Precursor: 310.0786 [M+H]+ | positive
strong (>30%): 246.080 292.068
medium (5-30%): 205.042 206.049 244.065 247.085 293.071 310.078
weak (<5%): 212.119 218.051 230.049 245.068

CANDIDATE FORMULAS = C9H11ClF3N7 (-1.1 ppm), C11H19NO5S2 (+2.8 ppm), C14H16ClN3OS (+3.4 ppm), C9H8FN9O3 (-6.8 ppm), C8H16Cl2F3N5 (-7.0 ppm); 62 CHNOPSFCl formulas within 10 ppm
FORMULA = C14H16ClN3OS
PRECURSOR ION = C14H17ClN3OS+
NEUTRAL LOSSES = H2O (water) to 292.068
RDBE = 8
SMILES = CC(CS(C)=O)Nc1ccc(-c2ccccc2Cl)nn1
INSTRUMENT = Bruker timsTOF Pro 2
COLLISION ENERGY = 20 eV
CCS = 171.6
